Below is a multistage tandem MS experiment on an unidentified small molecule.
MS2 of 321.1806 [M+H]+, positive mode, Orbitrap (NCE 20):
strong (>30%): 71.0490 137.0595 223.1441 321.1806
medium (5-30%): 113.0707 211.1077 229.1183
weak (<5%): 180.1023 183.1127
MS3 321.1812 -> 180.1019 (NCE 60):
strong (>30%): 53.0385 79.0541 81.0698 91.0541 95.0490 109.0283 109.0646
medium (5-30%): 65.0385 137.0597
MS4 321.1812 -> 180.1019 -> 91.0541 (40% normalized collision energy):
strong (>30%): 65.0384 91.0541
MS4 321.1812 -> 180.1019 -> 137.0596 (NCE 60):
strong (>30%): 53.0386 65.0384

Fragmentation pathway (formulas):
C17H25N2O4+ -(C7H11NO2)-> C10H14NO2+ -(C3H7NO2)-> C7H7+
C17H25N2O4+ -(C7H11NO2)-> C10H14NO2+ -(C2H5N)-> C8H9O2+
Formula	C17H24N2O4
Smiles	CC(C)c1ccoc1C(=O)N1CCN(C(=O)C2CCCO2)CC1
